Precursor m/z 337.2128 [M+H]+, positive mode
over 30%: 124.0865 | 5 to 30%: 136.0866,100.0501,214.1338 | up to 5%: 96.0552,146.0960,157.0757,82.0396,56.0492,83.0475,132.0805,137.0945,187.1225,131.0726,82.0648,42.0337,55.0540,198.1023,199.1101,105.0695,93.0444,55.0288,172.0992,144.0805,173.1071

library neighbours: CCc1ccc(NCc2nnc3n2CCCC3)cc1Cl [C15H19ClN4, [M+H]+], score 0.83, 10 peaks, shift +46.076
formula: C19H24N6
smiles: Cc1ccc(C)c(-n2ncc(NCc3nnc4n3CCCC4)c2C)c1
instrument: Orbitrap ID-X
collision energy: 60% (normalized)
